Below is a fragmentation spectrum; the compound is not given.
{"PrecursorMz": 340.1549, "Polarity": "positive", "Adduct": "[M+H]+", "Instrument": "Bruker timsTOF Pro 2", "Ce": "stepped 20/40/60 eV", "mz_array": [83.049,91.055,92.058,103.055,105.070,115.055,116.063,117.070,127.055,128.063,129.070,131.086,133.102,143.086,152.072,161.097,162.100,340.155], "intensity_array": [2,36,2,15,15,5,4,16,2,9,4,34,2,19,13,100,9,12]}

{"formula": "C20H21NO4", "smiles": "c1cccc(C2(C(=O)Nc3cccc4c3OCCO4)CCOCC2)c1", "name": "N-(2,3-dihydro-1,4-benzodioxin-5-yl)-4-phenyloxane-4-carboxamide"}
